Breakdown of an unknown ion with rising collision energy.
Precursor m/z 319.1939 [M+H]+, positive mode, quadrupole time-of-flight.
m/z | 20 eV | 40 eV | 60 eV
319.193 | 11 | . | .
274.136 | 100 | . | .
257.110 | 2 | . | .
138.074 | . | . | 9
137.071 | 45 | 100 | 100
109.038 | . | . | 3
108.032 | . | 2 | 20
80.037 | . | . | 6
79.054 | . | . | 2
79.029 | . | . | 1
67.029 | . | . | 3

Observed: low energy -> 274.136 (C15H17FN3O+) base peak; high energy -> 137.071 (C7H9N2O+) base peak.
Which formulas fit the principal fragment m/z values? 274.136 C15H17FN3O+; 137.071 C7H9N2O+; 108.032 C5H4N2O+. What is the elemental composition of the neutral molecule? C17H23FN4O. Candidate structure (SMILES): CCCc1cc(C(=O)NCC(c2cccc(F)c2)N(C)C)n[nH]1. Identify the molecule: N-[2-(dimethylamino)-2-(3-fluorophenyl)ethyl]-3-propyl-1H-pyrazole-5-carboxamide.
